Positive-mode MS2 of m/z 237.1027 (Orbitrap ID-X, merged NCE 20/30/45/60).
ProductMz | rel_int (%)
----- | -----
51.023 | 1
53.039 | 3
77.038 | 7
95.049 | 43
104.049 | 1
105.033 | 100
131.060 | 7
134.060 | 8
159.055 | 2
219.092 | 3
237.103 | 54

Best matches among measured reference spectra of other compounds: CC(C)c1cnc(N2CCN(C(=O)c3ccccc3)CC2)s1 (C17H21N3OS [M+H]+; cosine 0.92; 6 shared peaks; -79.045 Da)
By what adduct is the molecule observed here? [M+H]+
Monoisotopic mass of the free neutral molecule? 236.0950
Which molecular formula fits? C15H12N2O
Any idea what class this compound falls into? Indoles
In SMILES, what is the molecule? O=C(Nc1ccc2[nH]ccc2c1)c1ccccc1
Any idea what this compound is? N-(1H-indol-5-yl)benzamide
